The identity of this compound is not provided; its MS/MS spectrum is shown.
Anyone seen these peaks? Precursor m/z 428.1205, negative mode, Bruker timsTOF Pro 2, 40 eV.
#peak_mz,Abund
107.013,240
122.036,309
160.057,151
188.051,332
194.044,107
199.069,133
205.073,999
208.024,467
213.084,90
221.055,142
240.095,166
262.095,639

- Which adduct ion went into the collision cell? [M-H]-
- Enter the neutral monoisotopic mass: 429.1271
- Write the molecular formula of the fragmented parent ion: C20H19FN5O3S-
- Fragment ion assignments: 221.055 C11H10FN2S-, 208.024 C10H7FNOS-, 205.073 C9H9N4O2-, 194.044 C10H9FNS-, 122.036 C5H4N3O-
- Ion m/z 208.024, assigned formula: C10H7FNOS-
- The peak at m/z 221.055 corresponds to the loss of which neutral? C9H9N3O3
- Anyone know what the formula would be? C20H20FN5O3S
- Anyone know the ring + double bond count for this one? 13
- Groups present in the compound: amide; benzene ring; pyrazole; thiazole; aryl fluoride
- Structure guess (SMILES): Cc1sc(=O)n(CC(=O)Nc2cnn(CC(=O)NC3CC3)c2)c1-c1ccc(F)cc1
